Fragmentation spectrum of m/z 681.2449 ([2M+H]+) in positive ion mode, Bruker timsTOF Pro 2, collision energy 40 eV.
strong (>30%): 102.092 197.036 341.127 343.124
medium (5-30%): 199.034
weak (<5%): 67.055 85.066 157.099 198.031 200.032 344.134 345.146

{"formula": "C16H21ClN2O4", "smiles": "O=C(NCc1cc(Cl)c2c(c1)OCCCO2)NCC1CCOC1"}
